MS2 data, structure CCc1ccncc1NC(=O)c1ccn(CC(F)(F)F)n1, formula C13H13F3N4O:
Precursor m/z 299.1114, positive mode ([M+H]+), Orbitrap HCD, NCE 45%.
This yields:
BIG PEAKS | 149.0709 [C8H9N2O+], 151.0477 [C5H6F3N2+]
MID-SIZE PEAKS | 195.0376, 131.0414 [C5H5F2N2+], 299.1118 [C13H14F3N4O+], 124.0756, 281.1010 [C13H12F3N4+], 122.0837 [C7H10N2+]
SMALL PEAKS | 81.0445 [C4H5N2+], 121.0761 [C7H9N2+], 134.0475 [C7H6N2O+], 106.0649 [C7H8N+]
